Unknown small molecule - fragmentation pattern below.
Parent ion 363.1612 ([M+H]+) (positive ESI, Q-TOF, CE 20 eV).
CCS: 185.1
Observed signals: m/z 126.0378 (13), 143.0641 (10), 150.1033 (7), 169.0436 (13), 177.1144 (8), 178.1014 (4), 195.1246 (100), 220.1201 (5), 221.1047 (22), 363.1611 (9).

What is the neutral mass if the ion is [M+H]+? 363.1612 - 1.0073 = 362.1539 Da.
Of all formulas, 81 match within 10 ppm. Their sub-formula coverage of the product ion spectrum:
C14H27N4O3PS -0.6 ppm, 100%
C13H23FN6O3S +0.8 ppm, 100%
C16H28ClN2O3P +3.6 ppm, 100%
C16H22N6O2S +3.9 ppm, 100%
C18H20F2N4O2 -4.2 ppm, 100%
While C16H22N6O2S and C18H20F2N4O2 explain an equal share of the peaks, the assignment goes to C16H22N6O2S (+3.9 ppm, RDBE 9).
Going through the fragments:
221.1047 C10H13N4O2+, loss of C6H10N2S
195.1246 C9H15N4O+, loss of C7H8N2OS
177.1144 C9H13N4+, loss of C7H10N2O2S
169.0436 C7H9N2OS+, loss of C9H14N4O
150.1033 C8H12N3+, loss of C8H11N3O2S
143.0641 C6H11N2S+, loss of C10H12N4O2
126.0378 C6H8NS+, loss of C10H15N5O2
Substructure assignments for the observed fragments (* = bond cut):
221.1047 *C(=O)NC1CCCN(c2ccn(C)n2)C1=O
195.1246 *NC1CCCN(c2ccn(C)n2)C1=O
169.0436 *C(=O)NC(C)c1nc(C)cs1
143.0641 *NC(C)c1nc(C)cs1
Identified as CC(NC(=O)NC1CCCN(c2ccn(C)n2)C1=O)c1nc(C)cs1 (molecular formula C16H22N6O2S).
Exact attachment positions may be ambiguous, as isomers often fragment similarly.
